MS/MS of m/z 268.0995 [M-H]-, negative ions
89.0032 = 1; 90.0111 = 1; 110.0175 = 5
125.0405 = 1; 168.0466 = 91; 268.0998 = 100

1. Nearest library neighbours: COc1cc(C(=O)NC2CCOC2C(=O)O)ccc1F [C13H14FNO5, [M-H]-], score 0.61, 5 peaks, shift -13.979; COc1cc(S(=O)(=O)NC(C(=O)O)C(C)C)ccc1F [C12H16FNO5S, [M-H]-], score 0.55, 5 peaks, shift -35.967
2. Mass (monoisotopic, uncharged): 269.1063
3. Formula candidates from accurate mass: C13H16FNO4 (+1.6 ppm), C7H17FN5O3P (+5.5 ppm), C16H15NO3 (+5.9 ppm); 19 CHNOPSFCl formulas within 10 ppm
4. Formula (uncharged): C13H16FNO4
5. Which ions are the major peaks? 168.0466 C8H7FNO2-, 110.0175 C6H3FO-
6. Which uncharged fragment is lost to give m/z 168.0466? C5H8O2
7. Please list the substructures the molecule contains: carboxylic acid, amide, methoxy, benzene ring, aryl fluoride
8. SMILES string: COc1cc(C(=O)NCC(C)(C)C(=O)O)ccc1F
9. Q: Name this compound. 3-[(4-fluoro-3-methoxyphenyl)formamido]-2,2-dimethylpropanoic acid
10. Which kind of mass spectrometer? Bruker timsTOF Pro 2
11. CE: 20/40/60 eV combined
12. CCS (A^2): 161.7
